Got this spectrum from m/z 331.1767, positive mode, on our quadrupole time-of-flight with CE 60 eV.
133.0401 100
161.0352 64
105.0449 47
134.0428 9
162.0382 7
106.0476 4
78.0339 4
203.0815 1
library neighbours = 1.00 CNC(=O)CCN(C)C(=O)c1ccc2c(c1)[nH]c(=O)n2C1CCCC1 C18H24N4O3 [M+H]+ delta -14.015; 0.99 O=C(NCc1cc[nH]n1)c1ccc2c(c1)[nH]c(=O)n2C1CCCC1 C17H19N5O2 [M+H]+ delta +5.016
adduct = [M+H]+
candidate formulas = C16H30Cl2F2 (+0.5 ppm), C17H22N4O3 (+0.7 ppm), C16H26O7 (+4.8 ppm), C9H27ClN8OS (-6.9 ppm); 40 CHNOPSFCl formulas within 10 ppm
formula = C17H22N4O3
precursor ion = C17H23N4O3+
fragments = 161.0352 C8H5N2O2+, 133.0401 C7H5N2O+, 105.0449 C6H5N2+, 78.0339 C5H4N+
name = rac-N-[(1R,3S)-3-carbamoylcyclopentyl]-2-oxo-3-(propan-2-yl)-2,3-dihydro-1H-1,3-benzodiazole-5-carboxamide
smiles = CC(C)n1c(=O)[nH]c2ccc(C(=O)NC3CCC(C(N)=O)C3)cc21
